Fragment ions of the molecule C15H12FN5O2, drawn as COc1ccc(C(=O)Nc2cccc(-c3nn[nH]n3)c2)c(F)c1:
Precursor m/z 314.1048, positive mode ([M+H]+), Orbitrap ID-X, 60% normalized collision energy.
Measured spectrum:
BIG PEAKS (>30%) | 153.0345 [C8H6FO2+]
MID-SIZE PEAKS (5-30%) | 110.0160 [C6H3FO+]; 113.0395 [C6H6FO+]; 95.0489
SMALL PEAKS (<5%) | 123.0351; 97.0446 [C6H6F+]
